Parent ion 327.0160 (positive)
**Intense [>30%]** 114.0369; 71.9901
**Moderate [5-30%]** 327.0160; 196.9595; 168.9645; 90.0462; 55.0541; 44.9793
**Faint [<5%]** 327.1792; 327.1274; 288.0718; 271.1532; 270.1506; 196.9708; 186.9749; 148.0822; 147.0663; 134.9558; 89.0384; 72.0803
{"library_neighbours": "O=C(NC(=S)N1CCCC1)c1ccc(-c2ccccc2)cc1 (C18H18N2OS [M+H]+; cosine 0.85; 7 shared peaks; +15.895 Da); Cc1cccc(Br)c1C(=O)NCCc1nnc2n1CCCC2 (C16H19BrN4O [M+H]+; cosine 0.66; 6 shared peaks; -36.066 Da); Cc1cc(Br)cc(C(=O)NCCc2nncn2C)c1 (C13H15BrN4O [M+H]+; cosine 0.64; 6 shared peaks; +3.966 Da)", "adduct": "[M+H]+", "formula": "C13H15BrN2OS", "smiles": "Cc1ccc(C(=O)NC(=S)N2CCCC2)cc1Br", "name": "3-bromo-4-methyl-N-(1-pyrrolidinylcarbothioyl)benzamide", "instrument": "Orbitrap ID-X, MSn scans merged into one pseudo-MS2", "collision_energy": "stepped or merged NCE 20/30/40/60"}
